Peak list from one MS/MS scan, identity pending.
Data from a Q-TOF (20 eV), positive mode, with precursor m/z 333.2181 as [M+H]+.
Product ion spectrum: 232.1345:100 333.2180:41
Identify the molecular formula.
C19H28N2O3
Structure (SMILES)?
CCN(CC)C(=O)C(C)N1CCC(c2ccccc2C(=O)O)CC1
Name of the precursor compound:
2-{1-[1-(diethylcarbamoyl)ethyl]piperidin-4-yl}benzoic acid
